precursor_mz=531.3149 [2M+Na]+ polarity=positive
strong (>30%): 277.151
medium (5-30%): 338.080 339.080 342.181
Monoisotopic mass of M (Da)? 254.1630
Suggest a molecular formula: C13H22N2O3
Instrument: Bruker timsTOF Pro 2
Which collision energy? 40 eV
Collision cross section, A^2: 239.0
